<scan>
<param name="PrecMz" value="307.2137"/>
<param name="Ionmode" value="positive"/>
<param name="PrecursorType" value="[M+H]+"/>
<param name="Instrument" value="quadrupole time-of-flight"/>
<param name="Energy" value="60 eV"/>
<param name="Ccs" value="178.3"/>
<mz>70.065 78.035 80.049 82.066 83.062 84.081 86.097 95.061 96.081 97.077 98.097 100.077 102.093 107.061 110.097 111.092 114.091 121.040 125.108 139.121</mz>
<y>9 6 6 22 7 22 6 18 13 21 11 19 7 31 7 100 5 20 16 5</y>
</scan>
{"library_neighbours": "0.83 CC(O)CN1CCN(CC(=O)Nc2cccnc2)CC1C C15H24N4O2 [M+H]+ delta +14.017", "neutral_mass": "306.2056", "candidate_formulas": "C16H26N4O2 (+2.8 ppm), C15H31ClN2O2 (-3.2 ppm), C16H34OS2 (+4.3 ppm), C13H30N4O2S (-8.2 ppm); 11 CHNOPSFCl formulas within 10 ppm", "formula": "C16H26N4O2", "precursor_ion": "C16H27N4O2+", "fragments": "111.092 C6H11N2+; 107.061 C6H7N2+; 84.081 C5H10N+", "smiles": "CCC1CN(CC(=O)Nc2cccnc2)CCN1CC(C)O", "name": "2-[3-ethyl-4-(2-hydroxypropyl)piperazin-1-yl]-N-(pyridin-3-yl)acetamide"}
